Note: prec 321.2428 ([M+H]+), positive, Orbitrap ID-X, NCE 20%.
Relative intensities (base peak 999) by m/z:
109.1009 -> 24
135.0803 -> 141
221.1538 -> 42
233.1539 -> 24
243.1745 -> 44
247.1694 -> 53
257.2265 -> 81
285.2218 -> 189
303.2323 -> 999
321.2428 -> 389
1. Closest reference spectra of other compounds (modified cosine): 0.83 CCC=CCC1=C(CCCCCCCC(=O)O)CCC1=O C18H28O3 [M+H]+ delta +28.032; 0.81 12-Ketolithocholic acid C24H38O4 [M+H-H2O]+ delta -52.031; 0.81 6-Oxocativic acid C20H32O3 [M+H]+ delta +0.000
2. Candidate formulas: C13H32N6OS (-1.0 ppm), C20H32O3 (+1.2 ppm), C18H34F2S (+1.9 ppm), C17H33FO4 (-2.4 ppm), C15H33ClN4O (+3.9 ppm); 6 CHNOPSFCl formulas within 5 ppm
3. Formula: C20H32O3
4. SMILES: CC1=CC(=O)CC2C1(C)CCC(C)C2(C)CCC(C)CC(=O)O
5. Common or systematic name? DITERPENE DERIV 329
6. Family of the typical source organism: Asteraceae
